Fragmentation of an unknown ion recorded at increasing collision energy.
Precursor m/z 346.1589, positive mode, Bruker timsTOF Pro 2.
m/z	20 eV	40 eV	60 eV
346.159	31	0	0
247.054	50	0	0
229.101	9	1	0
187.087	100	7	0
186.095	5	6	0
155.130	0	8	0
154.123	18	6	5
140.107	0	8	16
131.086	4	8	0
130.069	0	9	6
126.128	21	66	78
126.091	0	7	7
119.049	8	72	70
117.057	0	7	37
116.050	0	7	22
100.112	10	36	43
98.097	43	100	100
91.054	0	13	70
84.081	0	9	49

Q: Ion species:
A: [M+H]+
Q: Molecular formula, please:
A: C18H23N3O2S
Q: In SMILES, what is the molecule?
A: Cc1ccccc1-c1nnc(SC(C)C(=O)N2CCC(C)CC2)o1
